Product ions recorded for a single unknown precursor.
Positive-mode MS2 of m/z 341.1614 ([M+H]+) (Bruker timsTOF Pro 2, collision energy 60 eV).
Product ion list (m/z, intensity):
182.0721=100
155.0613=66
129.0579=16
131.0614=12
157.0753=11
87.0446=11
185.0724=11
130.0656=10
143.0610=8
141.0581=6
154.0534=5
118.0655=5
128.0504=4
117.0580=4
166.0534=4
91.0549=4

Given [M+H]+, one obtains M = 341.1614 - 1.0073 = 340.1541 Da.
How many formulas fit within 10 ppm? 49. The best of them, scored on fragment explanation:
C9H22FN8O3P +1.4 ppm, 80%
C18H20N4O3 +1.7 ppm, 96%
C9H25N8O2PS -5.2 ppm, 84%
C16H17FN8 -5.6 ppm, 88%
C18H20F4N2 -6.3 ppm, 87%
With C18H20N4O3, the peak at m/z 87.0446 becomes C4H7O2+; with C16H17FN8 it stays unassigned.
Preferred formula C18H20N4O3 -- +1.7 ppm, RDBE 11, strongest fragment support.
Consistent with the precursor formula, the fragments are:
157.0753 C10H9N2+, loss of C8H12N2O3
155.0613 C10H7N2+, loss of C8H14N2O3
143.0610 C9H7N2+, loss of C9H14N2O3
141.0581 C10H7N+, loss of C8H14N3O3
131.0614 C8H7N2+, loss of C10H14N2O3
128.0504 C9H6N+, loss of C9H15N3O3
87.0446 C4H7O2+, loss of C14H14N4O
Each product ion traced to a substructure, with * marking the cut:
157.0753 *c1cnn(-c2ccccc2C)c1
155.0613 *c1cnn(-c2ccccc2C)c1
143.0610 *c1cnn(-c2ccccc2*)c1
87.0446 *OC1(*)CCOC1
Formula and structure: C18H20N4O3; CCOC1(c2nnc(-c3cnn(-c4ccccc4C)c3)o2)CCOC1
